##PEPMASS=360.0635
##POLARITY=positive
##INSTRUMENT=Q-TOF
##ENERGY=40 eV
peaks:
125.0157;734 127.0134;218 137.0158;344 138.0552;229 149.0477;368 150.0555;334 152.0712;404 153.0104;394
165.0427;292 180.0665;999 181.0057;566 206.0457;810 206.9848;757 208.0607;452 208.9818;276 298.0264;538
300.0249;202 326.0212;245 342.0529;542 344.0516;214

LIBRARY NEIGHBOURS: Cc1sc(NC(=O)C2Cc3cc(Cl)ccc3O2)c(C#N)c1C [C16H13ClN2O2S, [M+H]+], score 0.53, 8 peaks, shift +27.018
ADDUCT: [M+H-CH3OH]+
CANDIDATE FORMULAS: C19H18ClNO6 (+0.4 ppm), C21H9N7O2 (+1.7 ppm), C20H22ClNOS2 (-1.8 ppm), C12H18Cl2F3N5O2 (+8.9 ppm); 165 CHNOPSFCl formulas within 10 ppm
FORMULA: C19H18ClNO6
NEUTRAL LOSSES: H2O (water) to 342.0529
SMILES: COC(=O)c1cc(OC)c(OC)cc1NC(=O)C1Cc2cc(Cl)ccc2O1
